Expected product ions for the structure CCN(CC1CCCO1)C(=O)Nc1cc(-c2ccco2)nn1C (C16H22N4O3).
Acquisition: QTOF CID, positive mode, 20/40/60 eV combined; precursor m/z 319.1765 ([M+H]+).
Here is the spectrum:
92.050,0.07 [C6H6N+]
119.061,0.13 [C7H7N2+]
121.041,0.09 [C6H5N2O+]
128.108,0.07 [C7H14NO+]
130.124,0.39 [C7H16NO+]
162.067,0.31 [C8H8N3O+]
190.062,1.00 [C9H8N3O2+]
319.177,0.27 [C16H23N4O3+]
